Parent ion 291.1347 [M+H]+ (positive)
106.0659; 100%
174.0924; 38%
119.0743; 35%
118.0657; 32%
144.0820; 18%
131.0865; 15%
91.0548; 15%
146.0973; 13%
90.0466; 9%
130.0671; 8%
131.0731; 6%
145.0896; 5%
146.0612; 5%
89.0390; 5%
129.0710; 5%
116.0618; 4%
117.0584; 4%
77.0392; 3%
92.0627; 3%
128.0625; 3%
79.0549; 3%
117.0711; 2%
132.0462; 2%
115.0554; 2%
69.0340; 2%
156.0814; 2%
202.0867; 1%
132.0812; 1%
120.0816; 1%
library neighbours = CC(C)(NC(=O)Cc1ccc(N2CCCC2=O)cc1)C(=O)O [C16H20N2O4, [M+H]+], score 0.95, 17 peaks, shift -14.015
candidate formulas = C7H20ClFN6O3 (+1.7 ppm), C15H18N2O4 (+2.6 ppm), C8H15FN8O3 (+8.0 ppm); 29 CHNOPSFCl formulas within 10 ppm
formula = C15H18N2O4
diagnostic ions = 91.0548 = benzyl/tropylium
name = (2S)-2-{2-[4-(2-oxopyrrolidin-1-yl)phenyl]acetamido}propanoic acid
smiles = c1cc(CC(=O)NC(C)C(=O)O)ccc1N1CCCC1=O
instrument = Bruker timsTOF Pro 2
collision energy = 60 eV
ccs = 162.8
